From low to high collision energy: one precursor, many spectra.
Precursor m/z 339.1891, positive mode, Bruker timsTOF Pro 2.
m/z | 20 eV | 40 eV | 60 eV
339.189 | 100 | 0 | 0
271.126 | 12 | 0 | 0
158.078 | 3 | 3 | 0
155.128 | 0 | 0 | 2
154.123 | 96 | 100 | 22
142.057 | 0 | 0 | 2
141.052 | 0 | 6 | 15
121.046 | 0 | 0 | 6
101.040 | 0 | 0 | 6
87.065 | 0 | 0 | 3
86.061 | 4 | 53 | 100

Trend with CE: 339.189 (C18H25F2N2O2+) dominant early, 86.061 (C4H8NO+) dominant late.
1. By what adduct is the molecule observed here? [M+H]+
2. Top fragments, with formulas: 271.126 C13H17F2N2O2+; 154.123 C9H16NO+; 141.052 C8H7F2+; 86.061 C4H8NO+
3. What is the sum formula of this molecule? C18H24F2N2O2
4. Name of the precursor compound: 4-cyclopentyl-N-[2-(2,6-difluorophenyl)ethyl]morpholine-3-carboxamide
5. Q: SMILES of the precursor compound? O=C(NCCc1c(F)cccc1F)C1COCCN1C1CCCC1
